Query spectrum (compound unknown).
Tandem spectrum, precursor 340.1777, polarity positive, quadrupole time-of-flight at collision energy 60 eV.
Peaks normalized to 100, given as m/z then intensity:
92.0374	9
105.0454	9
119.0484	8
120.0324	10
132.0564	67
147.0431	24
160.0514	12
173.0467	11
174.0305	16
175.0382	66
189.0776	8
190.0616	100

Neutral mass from [M+H]+: 340.1777 - 1.0073 = 339.1704 Da.
Formula: C18H21N5O2, +2.6 ppm, RDBE 11 (one of 33 candidates at 10 ppm).
Fragments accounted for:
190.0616 C9H8N3O2+, loss of C9H14N2
189.0776 C9H9N4O+, loss of C9H13NO
175.0382 C8H5N3O2+, loss of C10H17N2
174.0305 C8H4N3O2+, loss of C10H18N2
173.0467 C8H5N4O+, loss of C10H17NO
160.0514 C8H6N3O+, loss of C10H16N2O
132.0564 C7H6N3+, loss of C11H16N2O2
Likely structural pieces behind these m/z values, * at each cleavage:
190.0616 *C(=O)c1cnc2c(cnn2C)c1OC
173.0467 *NC(=O)c1cnc2c(cnn2C)c1*
160.0514 *c1cnc2c(cnn2C)c1OC
132.0564 *c1cnc2c(cnn2C)c1*
These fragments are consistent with 4-methoxy-1-methyl-N-[1-(phenylamino)propan-2-yl]-1H-pyrazolo[3,4-b]pyridine-5-carboxamide, C18H21N5O2 (COc1c(C(=O)NC(C)CNc2ccccc2)cnc2c1cnn2C).
